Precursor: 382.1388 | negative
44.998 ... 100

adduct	[M+HCOO]-
neutral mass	337.1402
formula	C17H18F3N3O
groups	amide; benzene ring; imidazole; trifluoromethyl
smiles	c1cc(C(F)(F)F)ccc1CCC(=O)N1CC(Cn2ccnc2)C1
instrument	Orbitrap ID-X
collision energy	NCE 15%
